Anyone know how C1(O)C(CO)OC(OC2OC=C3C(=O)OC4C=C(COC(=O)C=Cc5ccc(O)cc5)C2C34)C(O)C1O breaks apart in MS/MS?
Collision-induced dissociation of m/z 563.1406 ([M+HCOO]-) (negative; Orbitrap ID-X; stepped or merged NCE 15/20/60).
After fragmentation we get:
59.013 [8] [C2H3O2-];
117.034 [5] [C8H5O-];
119.050 [73] [C8H7O-];
145.029 [8] [C9H5O2-];
147.045 [100] [C9H7O2-];
163.040 [32] [C9H7O3-];
191.035 [18] [C10H7O4-];
517.133 [26] [C25H25O12-]
